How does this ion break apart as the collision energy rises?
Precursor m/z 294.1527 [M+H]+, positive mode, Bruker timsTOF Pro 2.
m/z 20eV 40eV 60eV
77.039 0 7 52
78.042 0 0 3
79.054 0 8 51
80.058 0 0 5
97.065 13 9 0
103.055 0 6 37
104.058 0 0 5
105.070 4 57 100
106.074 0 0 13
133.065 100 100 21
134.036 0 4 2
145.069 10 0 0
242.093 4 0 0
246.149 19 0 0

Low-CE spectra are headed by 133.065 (C9H9O+); high-CE spectra are headed by 105.070 (C8H9+).
Q: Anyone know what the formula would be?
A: C16H23NO2S
Q: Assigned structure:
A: CSC1(CNC(=O)c2ccc(C)cc2C)CCOCC1
